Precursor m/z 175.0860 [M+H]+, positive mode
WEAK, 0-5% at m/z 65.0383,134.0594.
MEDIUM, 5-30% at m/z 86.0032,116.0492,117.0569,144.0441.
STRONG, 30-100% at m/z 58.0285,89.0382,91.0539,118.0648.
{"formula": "C10H10N2O", "rdbe": "7", "class": "Indoles and derivatives", "smiles": "CNC(=O)c1cc2ccccc2[nH]1", "name": "N-methyl-1H-indole-2-carboxamide", "instrument": "Orbitrap ID-X", "collision_energy": "NCE 60%"}
